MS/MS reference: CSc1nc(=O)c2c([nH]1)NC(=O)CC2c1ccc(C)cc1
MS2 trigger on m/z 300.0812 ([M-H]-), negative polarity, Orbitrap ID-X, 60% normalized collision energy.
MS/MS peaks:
strong (>30%): 41.998 [CNO-] 184.076 57.975
medium (5-30%): 227.082 65.998 254.093 [C14H12N3O2-] 211.087 [C13H11N2O-]
weak (<5%): 284.049 [C14H10N3O2S-] 242.039 [C12H8N3OS-] 66.009 142.066 210.066 [C12H8N3O-] 209.071 [C13H9N2O-] 212.082 [C12H10N3O-] 266.093 156.081 162.030 [C7H4N3O2-] 256.054 [C13H10N3OS-] 258.070 [C13H12N3OS-] 65.014 [C3HN2-]
